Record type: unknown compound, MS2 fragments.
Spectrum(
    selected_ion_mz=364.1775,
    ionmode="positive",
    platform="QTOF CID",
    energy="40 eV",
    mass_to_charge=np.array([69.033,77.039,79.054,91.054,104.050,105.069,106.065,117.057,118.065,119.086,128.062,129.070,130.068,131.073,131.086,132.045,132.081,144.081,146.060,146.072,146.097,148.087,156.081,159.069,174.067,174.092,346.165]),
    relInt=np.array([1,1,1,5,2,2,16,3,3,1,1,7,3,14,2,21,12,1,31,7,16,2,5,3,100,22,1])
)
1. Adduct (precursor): [M+H]+
2. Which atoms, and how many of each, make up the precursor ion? C20H22N5O2+
3. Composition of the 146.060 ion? C9H8NO+
4. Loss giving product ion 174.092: C9H10N4O
5. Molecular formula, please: C20H21N5O2
6. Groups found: amide; benzene ring; pyridine; pyrazole
7. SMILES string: c12cc(C(=O)NCc3cccc(NC(=O)C4CC4)c3)cnc1n(C)nc2C
